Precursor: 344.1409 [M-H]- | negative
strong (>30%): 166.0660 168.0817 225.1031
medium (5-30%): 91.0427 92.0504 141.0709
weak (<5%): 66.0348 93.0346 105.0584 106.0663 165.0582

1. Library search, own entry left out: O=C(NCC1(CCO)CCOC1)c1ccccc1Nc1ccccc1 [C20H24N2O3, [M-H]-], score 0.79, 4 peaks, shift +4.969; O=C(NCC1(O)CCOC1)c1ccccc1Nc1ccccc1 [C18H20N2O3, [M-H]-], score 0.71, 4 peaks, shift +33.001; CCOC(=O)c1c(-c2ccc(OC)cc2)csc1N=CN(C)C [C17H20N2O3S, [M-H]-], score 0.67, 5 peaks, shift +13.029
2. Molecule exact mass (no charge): 345.1477
3. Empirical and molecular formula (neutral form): C21H19N3O2
4. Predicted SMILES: CN(C(=O)c1cccc(NC(=O)Nc2ccccc2)c1)c1ccccc1
5. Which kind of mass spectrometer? Orbitrap ID-X, MSn scans merged into one pseudo-MS2
6. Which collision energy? merged NCE 15/20/40/60
